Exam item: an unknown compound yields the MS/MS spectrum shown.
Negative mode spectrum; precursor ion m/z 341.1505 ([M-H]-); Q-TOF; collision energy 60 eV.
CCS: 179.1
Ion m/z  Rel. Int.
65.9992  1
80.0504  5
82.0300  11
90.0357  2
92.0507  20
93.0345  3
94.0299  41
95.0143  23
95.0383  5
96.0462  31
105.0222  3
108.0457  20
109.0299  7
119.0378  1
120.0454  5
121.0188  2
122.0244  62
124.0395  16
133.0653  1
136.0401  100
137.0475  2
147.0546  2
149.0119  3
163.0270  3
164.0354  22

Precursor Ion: C19H21N2O4-
Formula: C19H22N2O4
Rdbe: 10
Smiles: c1cccc(CN(C(=O)Cn2c(C)cc(O)cc2=O)C2CC2)c1OC
